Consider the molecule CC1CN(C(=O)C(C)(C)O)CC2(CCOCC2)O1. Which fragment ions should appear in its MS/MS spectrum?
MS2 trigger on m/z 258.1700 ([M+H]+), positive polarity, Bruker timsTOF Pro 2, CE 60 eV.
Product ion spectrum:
67.0412: 106 [C4H5N+]
67.0538: 392 [C5H7+]
77.0386: 1000 [C6H5+]
79.0529: 277 [C6H7+]
81.0577: 124 [C5H7N+]
82.0646: 498 [C5H8N+]
93.0581: 312 [C6H7N+]
94.0641: 502 [C6H8N+]
96.0812: 266 [C6H10N+]
97.0657: 290 [C6H9O+]
98.0956: 342 [C6H12N+]
105.0697: 232 [C8H9+]
106.0661: 123 [C7H8N+]
108.0815: 250 [C7H10N+]
120.0809: 310 [C8H10N+]
CCS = 157.0
